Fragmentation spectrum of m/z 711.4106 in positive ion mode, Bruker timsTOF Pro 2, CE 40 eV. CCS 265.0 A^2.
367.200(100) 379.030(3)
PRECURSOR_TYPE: [2M+Na]+
Which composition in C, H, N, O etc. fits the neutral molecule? C20H28N2O3
Assign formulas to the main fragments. 367.200 C20H28N2NaO3+
